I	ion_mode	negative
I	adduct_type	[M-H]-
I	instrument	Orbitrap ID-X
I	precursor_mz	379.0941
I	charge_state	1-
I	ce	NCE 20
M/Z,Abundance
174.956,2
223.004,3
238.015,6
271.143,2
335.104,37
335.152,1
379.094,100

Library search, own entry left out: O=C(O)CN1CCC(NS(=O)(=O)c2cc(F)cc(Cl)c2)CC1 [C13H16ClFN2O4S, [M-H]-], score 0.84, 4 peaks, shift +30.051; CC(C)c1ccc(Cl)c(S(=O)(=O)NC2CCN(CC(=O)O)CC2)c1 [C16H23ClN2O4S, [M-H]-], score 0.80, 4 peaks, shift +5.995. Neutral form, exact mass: 380.1018. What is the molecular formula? C15H19F3N2O4S. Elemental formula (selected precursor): C15H18F3N2O4S-. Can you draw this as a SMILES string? Cc1cc(C(F)(F)F)ccc1S(=O)(=O)NC1CCN(CC(=O)O)CC1.
